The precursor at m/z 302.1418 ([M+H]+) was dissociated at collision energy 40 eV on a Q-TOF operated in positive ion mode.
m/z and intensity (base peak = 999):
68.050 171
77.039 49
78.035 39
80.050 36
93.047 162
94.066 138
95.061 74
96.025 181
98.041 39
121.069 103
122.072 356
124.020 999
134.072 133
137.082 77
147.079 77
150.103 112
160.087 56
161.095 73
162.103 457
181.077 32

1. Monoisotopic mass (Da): 301.1339
2. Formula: C15H16FN5O
3. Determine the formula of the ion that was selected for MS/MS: C15H17FN5O+
4. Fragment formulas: 162.103 C9H12N3+; 160.087 C9H10N3+; 150.103 C8H12N3+; 137.082 C6H9N4+; 134.072 C7H8N3+; 124.020 C6H3FNO+; 122.072 C6H8N3+; 96.025 C5H3FN+
5. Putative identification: N-[(4,5-dicyclopropyl-4H-1,2,4-triazol-3-yl)methyl]-3-fluoropyridine-4-carboxamide
6. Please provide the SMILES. O=C(NCc1nnc(C2CC2)n1C1CC1)c1ccncc1F
